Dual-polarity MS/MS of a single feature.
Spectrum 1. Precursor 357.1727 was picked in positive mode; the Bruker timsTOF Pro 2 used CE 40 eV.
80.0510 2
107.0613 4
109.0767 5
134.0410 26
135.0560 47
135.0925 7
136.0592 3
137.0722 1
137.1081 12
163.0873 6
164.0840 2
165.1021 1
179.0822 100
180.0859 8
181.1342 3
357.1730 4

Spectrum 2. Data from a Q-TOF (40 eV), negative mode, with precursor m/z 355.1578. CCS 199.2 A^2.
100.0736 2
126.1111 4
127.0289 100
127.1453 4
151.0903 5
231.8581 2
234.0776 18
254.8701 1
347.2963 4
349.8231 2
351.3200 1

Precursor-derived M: 356.1654 from 357.1727 as [M+H]+, 356.1651 from 355.1578 as [M-H]-.
Top-ranked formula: C19H21FN4O2. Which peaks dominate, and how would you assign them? from the [M-H]- precursor, 127.0289 C8H3N2-. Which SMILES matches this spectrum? C1(C)Cc2c(nn(CC)c2C(=O)NCc2ccc(C#N)cc2F)C(C)O1.
